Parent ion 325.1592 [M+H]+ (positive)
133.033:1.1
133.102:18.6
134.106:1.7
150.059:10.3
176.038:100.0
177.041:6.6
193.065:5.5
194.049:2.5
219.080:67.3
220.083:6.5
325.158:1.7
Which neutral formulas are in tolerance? C16H24N2O3S (+3.6 ppm), C13H20N6O4 (-8.3 ppm), C13H26ClFN4S (-9.7 ppm); 39 CHNOPSFCl formulas within 10 ppm. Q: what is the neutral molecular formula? C16H24N2O3S. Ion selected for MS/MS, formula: C16H25N2O3S+. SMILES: Cc1cccc(C)c1C(C)NC(=O)N1CCC(S(C)(=O)=O)C1. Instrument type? Bruker timsTOF Pro 2. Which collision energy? 20 eV. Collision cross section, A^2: 174.4.
